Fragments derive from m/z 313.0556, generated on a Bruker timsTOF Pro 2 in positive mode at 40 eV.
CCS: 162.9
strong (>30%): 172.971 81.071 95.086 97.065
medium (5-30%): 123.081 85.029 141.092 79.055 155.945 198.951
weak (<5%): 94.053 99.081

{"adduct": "[M+H]+", "neutral_mass": "312.0473", "formula": "C13H17BrN2O2", "groups": "amide, pyridine, aryl bromide", "smiles": "O=C(CCC1CCCCO1)Nc1ccc(Br)cn1"}
